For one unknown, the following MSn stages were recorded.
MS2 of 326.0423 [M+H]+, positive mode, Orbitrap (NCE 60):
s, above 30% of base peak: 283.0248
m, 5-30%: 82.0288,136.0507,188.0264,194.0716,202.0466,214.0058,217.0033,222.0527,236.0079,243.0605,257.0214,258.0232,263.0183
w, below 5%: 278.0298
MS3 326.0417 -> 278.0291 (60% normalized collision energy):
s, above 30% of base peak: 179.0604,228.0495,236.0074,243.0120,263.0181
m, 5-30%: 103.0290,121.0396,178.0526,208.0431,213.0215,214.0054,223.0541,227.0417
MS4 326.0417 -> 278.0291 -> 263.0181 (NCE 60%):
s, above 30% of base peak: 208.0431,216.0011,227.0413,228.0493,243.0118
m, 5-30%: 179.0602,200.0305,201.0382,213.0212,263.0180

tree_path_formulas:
C13H8ClF3N5+ -(FHN2)-> C13H7ClF2N3+ -(HN)-> C13H6ClF2N2+
Question: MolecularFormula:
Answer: C13H7ClF3N5
Question: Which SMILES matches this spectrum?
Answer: FC(F)(F)c1cc(-c2cncc(-c3nn[nH]n3)c2)ccc1Cl
